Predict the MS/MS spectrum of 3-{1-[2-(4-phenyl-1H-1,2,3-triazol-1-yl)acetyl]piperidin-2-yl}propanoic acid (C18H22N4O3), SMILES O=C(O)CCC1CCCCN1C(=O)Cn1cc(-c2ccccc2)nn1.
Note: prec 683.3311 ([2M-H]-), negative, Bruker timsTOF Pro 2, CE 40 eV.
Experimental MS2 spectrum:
341.162 / 100% C18H21N4O3- | 269.167 / 2% | 184.051 / 8% C10H6N3O- | 156.103 / 5% C8H14NO2-
Collision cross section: 256.1
